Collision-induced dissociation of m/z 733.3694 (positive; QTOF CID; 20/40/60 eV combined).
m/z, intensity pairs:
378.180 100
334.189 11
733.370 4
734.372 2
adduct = [2M+Na]+
formula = C20H25N3O3
fragments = 378.180 C20H25N3NaO3+; 334.189 C19H25N3NaO+
smiles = CC1CCN(C(=O)COc2nnc(-c3ccccc3)o2)C2CCCCC12
